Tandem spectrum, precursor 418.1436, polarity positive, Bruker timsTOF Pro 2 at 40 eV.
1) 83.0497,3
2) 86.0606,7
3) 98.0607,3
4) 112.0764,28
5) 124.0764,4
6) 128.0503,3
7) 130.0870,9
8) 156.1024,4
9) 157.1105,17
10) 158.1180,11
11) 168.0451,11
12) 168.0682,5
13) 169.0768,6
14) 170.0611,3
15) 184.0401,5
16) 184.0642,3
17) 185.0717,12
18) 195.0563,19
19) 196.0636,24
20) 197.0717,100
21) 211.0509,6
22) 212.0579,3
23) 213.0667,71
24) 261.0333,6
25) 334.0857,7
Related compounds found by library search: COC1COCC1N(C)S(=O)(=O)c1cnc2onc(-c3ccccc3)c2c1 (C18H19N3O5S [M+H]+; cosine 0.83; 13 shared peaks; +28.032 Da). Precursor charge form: [M+H]+. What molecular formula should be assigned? C20H23N3O5S. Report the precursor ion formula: C20H24N3O5S+. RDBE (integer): 11. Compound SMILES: COCCN(C1CCOC1C)S(=O)(=O)c1cnc2onc(-c3ccccc3)c2c1.
